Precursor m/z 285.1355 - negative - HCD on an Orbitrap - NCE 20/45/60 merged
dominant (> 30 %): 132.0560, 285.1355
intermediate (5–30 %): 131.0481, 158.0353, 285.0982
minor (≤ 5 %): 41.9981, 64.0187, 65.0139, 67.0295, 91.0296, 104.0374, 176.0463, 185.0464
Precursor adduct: [M-H]-. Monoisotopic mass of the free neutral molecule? 286.1430. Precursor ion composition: C15H17N4O2-. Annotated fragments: 185.0464 C9H5N4O-; 158.0353 C8H4N3O-; 132.0560 C7H6N3-; 131.0481 C7H5N3-; 64.0187 C4H2N-. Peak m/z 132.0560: C7H6N3-. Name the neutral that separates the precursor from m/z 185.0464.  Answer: C6H12O. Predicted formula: C15H18N4O2. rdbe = 9. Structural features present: amide, pyridine, pyrazole. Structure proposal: CC1(C)OCC2CC21NC(=O)c1cnn2ccc(N)cc12. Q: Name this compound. 5-amino-N-{2,2-dimethyl-3-oxabicyclo[3.1.0]hexan-1-yl}pyrazolo[1,5-a]pyridine-3-carboxamide.
